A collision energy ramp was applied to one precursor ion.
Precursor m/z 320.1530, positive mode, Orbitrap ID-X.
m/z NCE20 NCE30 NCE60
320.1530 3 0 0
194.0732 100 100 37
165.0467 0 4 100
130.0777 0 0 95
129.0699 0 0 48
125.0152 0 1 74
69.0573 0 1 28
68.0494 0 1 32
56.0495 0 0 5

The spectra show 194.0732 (C11H13ClN+) as the strongest signal at low energy, with 165.0467 (C10H10Cl+) taking its place at high energy.
1. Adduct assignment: [M+H]+
2. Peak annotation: 194.0732 C11H13ClN+; 165.0467 C10H10Cl+; 130.0777 C10H10+; 129.0699 C10H9+; 125.0152 C7H6Cl+; 69.0573 C4H7N+; 68.0494 C4H6N+
3. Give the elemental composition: C17H22ClN3O
4. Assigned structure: C1CC(c2ccccc2Cl)N(Cc2nnc(C(C)(C)C)o2)C1
